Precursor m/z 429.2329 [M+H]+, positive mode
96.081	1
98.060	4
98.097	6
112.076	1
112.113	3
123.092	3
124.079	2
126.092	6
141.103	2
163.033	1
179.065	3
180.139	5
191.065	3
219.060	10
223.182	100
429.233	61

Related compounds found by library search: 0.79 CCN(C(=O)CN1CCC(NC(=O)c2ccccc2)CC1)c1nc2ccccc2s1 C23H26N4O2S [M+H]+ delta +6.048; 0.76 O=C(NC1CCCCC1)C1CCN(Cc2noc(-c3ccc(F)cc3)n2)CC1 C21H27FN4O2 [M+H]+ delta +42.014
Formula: C23H32N4O2S
Key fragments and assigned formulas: 223.182 C13H23N2O+; 219.060 C11H11N2OS+; 180.139 C11H18NO+; 179.065 C9H11N2S+; 126.092 C7H12NO+; 123.092 C7H11N2+; 98.097 C6H12N+; 98.060 C5H8NO+
Total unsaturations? 10
Give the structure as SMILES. CCN(C(=O)CN1CCCC(C(=O)NC2CCCCC2)C1)c1nc2ccccc2s1
MS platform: Bruker timsTOF Pro 2
CE: stepped 20/40/60 eV
CCS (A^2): 211.6
